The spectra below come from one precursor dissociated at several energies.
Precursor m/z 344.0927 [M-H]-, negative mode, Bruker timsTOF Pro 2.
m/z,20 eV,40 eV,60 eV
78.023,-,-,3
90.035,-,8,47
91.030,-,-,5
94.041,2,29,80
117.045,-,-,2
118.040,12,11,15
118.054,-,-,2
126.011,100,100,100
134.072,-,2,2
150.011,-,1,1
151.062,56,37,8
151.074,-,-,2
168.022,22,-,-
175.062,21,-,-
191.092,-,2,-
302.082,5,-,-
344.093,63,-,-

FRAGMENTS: 175.062 C8H7N4O-, 168.022 C8H7ClNO-, 151.062 C6H7N4O-, 126.011 C6H5ClN-, 118.040 C6H4N3-, 94.041 C4H4N3-, 90.035 C6H4N-
FORMULA: C16H16ClN5O2
SMILES: c1ccc(Cl)c(N2CC(Nc3ccc(C(=O)NC)nn3)CC2=O)c1
NAME: 6-{[1-(2-chlorophenyl)-5-oxopyrrolidin-3-yl]amino}-N-methylpyridazine-3-carboxamide
